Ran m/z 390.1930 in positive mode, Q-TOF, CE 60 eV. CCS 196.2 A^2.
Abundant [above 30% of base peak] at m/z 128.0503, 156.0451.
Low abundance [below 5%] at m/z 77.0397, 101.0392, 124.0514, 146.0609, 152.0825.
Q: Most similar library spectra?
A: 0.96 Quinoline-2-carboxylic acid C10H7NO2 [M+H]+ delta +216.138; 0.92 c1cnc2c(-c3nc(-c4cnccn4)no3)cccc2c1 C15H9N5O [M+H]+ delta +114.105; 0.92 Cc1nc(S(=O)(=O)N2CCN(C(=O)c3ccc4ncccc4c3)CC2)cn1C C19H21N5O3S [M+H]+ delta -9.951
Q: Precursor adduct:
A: [M+H]+
Q: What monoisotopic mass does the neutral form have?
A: 389.1852
Q: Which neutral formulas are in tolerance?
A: C22H23N5O2 (+1.4 ppm), C14H33ClN3O5P (+2.8 ppm), C16H33F2NO3S2 (-3.3 ppm), C16H34Cl2FN3S (+5.8 ppm); 75 CHNOPSFCl formulas within 10 ppm
Q: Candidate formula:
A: C22H23N5O2
Q: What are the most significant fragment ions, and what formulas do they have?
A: 156.0451 C10H6NO+, 152.0825 C7H10N3O+, 128.0503 C9H6N+, 124.0514 C5H6N3O+
Q: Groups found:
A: amide, benzene ring, pyridine, piperidine
Q: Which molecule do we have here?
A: 5-(azetidin-1-yl)-2-[1-(isoquinoline-4-carbonyl)piperidin-3-yl]-2,3-dihydropyridazin-3-one
Q: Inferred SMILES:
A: O=C(c1cncc2ccccc12)N1CCCC(n2ncc(N3CCC3)cc2=O)C1
